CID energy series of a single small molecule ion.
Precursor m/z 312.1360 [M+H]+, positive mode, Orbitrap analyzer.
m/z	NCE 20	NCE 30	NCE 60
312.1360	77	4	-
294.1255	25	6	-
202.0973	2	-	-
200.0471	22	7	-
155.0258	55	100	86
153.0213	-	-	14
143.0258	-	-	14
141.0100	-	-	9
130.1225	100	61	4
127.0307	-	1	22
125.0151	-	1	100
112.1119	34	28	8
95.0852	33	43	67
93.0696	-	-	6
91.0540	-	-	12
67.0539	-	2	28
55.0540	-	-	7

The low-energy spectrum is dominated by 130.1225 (C7H16NO+), the high-energy spectrum by 125.0151 (C7H6Cl+).
Q: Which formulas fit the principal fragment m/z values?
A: 294.1255 C16H21ClNO2+, 200.0471 C9H11ClNO2+, 155.0258 C8H8ClO+, 143.0258 C7H8ClO+, 130.1225 C7H16NO+, 127.0307 C7H8Cl+, 125.0151 C7H6Cl+, 112.1119 C7H14N+
Q: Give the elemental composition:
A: C16H22ClNO3
Q: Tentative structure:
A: COc1ccc(Cl)cc1CC(=O)NC1CCCCC1CO
